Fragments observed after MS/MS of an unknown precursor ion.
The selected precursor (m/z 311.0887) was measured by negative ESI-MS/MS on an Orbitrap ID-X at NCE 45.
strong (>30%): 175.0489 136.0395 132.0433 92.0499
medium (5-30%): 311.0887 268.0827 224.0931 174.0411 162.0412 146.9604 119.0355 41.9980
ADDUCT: [M-H]-
FORMULA: C14H12N6O3
CLASS: Organoheterocyclic compounds / Pteridines and derivatives
SMILES: Nc1nc(=O)c2nc(CNc3ccc(C(=O)O)cc3)cnc2[nH]1
